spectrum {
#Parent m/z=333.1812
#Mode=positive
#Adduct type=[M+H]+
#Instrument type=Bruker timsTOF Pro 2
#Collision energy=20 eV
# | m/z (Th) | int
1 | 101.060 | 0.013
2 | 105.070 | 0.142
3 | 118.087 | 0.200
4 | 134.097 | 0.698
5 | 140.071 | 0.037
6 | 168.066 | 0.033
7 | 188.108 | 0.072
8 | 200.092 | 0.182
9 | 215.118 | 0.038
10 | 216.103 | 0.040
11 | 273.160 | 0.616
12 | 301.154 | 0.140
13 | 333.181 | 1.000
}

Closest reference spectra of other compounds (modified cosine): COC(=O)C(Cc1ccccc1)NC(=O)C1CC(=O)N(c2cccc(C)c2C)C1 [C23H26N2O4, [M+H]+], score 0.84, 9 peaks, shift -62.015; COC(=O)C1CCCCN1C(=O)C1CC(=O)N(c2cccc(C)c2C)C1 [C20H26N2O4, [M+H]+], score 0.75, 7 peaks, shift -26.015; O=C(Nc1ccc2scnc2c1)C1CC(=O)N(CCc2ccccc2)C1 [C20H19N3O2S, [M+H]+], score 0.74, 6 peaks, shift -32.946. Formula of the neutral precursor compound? C18H24N2O4. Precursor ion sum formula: C18H25N2O4+. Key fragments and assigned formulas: 273.160 C16H21N2O2+, 134.097 C9H12N+, 118.087 C5H12NO2+. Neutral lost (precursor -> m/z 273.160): C2H4O2. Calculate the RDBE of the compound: 8. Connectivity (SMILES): COC(=O)C(C)(C)NC(=O)C1CC(=O)N(CCc2ccccc2)C1.
